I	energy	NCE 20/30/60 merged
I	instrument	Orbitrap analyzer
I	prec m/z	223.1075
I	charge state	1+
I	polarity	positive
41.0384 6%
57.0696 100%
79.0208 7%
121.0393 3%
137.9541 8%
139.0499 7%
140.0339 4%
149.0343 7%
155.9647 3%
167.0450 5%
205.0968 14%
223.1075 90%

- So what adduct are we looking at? [M+H]+
- Identify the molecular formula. C11H14N2O3
- Enter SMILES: c1(NC(=O)C(C)(C)C)ccc(C(=O)O)cn1
